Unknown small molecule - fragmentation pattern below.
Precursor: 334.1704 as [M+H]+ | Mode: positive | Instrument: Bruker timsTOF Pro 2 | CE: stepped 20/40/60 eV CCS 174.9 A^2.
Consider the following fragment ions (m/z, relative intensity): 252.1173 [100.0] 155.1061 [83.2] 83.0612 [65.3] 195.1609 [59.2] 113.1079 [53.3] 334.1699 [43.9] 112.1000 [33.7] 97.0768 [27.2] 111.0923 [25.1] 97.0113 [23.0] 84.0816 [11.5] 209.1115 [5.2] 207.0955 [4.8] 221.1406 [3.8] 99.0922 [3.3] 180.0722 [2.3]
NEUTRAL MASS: 333.1623
PRECURSOR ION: C16H24N5OS+
FRAGMENTS: 252.1173 C12H18N3OS+; 195.1609 C10H19N4+; 155.1061 C7H13N3O+; 113.1079 C6H13N2+; 112.1000 C6H12N2+; 111.0923 C6H11N2+; 97.0768 C5H9N2+; 83.0612 C4H7N2+
FORMULA: C16H23N5OS
RDBE: 8
GROUPS: tertiary amine; urea; piperazine; thiophene; imidazole
SMILES: CCN1CCN(C(=O)NCc2ccsc2)CC1c1nccn1C
